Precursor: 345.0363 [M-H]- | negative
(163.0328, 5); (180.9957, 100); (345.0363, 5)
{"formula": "C16H14N2O3S2", "groups": "amide; sulfone; benzene ring; thiazole", "smiles": "Cc1nc2cc(NC(=O)c3ccccc3S(C)(=O)=O)ccc2s1", "instrument": "Orbitrap ID-X", "collision_energy": "15% (normalized)"}
